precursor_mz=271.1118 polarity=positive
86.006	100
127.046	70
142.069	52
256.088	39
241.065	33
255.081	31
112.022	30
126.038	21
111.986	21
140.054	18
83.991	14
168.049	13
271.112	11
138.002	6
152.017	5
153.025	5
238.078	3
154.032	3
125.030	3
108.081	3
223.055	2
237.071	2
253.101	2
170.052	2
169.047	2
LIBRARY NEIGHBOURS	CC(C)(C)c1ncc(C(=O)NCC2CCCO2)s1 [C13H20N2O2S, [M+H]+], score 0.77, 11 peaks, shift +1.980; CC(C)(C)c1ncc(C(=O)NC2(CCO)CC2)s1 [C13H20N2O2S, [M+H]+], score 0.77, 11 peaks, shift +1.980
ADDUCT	[M+H]+
CANDIDATE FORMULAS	C12H18N2O3S (+2.6 ppm), C12H18F4S (-7.4 ppm), C14H19ClO3 (+8.3 ppm); 28 CHNOPSFCl formulas within 10 ppm
FORMULA	C12H18N2O3S
FRAGMENTS	256.088 C11H16N2O3S+, 241.065 C10H13N2O3S+, 142.069 C7H12NS+, 127.046 C6H9NS+, 86.006 C3H4NS+
NEUTRAL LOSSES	CH3 (a methyl radical) to 256.088
NAME	4-[(2-tert-butyl-1,3-thiazol-5-yl)formamido]butanoic acid
SMILES	CC(C)(C)c1ncc(C(=O)NCCCC(=O)O)s1
INSTRUMENT	Bruker timsTOF Pro 2
COLLISION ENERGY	40 eV
CCS	164.8
